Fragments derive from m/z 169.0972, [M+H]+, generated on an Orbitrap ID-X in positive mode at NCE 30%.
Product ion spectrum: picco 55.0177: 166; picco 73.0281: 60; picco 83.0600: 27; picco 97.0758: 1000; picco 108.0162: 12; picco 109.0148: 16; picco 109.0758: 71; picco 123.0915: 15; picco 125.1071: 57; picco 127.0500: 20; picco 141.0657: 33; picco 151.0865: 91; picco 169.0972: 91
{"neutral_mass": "168.0899", "formula": "C8H12N2O2", "smiles": "c1(C)cc(C)nn1CCC(=O)O"}
